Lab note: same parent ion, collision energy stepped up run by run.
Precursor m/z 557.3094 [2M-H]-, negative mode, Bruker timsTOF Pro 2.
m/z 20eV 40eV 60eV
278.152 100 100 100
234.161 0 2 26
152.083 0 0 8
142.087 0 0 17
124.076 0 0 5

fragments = 278.152 C14H20N3O3-, 234.161 C13H20N3O-, 142.087 C7H12NO2-
formula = C14H21N3O3
smiles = Cn1ccc(CCC(=O)NC2CCC(C(=O)O)CC2)n1
